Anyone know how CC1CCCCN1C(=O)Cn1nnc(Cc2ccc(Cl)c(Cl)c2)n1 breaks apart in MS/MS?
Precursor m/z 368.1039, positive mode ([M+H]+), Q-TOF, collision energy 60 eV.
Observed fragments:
MAJOR [over 30%] at m/z 158.977 [C7H5Cl2+] / 98.097 [C6H12N+].
MODERATE [5 to 30%] at m/z 184.980 / 151.019 / 124.008 [C7H5Cl+] / 123.000 [C7H4Cl+] / 112.113 [C7H14N+] / 81.071 [C6H9+].
CCS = 188.1
